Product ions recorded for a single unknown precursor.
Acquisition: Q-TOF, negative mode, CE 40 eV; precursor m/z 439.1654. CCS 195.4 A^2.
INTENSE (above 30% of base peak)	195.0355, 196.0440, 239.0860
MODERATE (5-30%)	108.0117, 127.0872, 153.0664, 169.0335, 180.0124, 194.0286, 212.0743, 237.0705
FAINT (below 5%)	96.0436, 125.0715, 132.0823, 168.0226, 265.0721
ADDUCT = [M+HCOO]-
NEUTRAL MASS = 394.1675
PRECURSOR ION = C19H27N4O6S-
FRAGMENTS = 239.0860 C11H15N2O2S-; 212.0743 C10H14NO2S-; 196.0440 C9H10NO2S-; 153.0664 C7H9N2O2-; 127.0872 C6H11N2O-
FORMULA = C18H26N4O4S
RDBE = 8
GROUPS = lactam; sulfonamide; urea; benzene ring
SMILES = CN(C)S(=O)(=O)c1cccc2c1CCN(C(=O)NCC1(C)CCC(=O)N1)C2
